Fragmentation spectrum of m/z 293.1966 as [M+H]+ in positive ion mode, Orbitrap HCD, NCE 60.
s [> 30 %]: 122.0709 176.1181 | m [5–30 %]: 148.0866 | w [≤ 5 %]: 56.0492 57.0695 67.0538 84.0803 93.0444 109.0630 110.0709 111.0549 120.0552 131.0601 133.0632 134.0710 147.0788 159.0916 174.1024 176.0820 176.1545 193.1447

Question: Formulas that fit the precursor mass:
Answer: C15H32OS2 (-0.5 ppm), C15H24N4O2 (-2.1 ppm), C8H24N10S (-4.4 ppm); 6 CHNOPSFCl formulas within 5 ppm
Question: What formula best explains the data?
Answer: C15H24N4O2
Question: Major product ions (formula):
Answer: 176.1181 C10H14N3+, 148.0866 C8H10N3+, 134.0710 C7H8N3+, 122.0709 C6H8N3+, 57.0695 C4H9+
Question: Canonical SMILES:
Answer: CC(C)(C)OC(=O)NC1CCCN(c2ncccc2N)C1
